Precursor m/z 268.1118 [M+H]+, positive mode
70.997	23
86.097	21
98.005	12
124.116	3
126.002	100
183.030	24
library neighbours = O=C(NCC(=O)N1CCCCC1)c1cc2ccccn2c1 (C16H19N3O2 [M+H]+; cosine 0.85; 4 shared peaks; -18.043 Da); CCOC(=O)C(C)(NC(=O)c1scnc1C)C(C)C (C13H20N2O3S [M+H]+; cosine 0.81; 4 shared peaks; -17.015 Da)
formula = C12H17N3O2S
rdbe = 6
smiles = Cc1ncsc1C(=O)NCC(=O)N1CCCCC1
instrument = Bruker timsTOF Pro 2
collision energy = stepped 20/40/60 eV
ccs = 158.0
